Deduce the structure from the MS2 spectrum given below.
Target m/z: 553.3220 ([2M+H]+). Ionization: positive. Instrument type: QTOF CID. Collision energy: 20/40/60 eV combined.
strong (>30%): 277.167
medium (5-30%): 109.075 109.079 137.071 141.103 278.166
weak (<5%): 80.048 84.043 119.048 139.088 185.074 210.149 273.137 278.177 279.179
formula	C14H20N4O2
smiles	C1(=O)NCC2C1CCCN2C(=O)Cc1c(C)n[nH]c1C
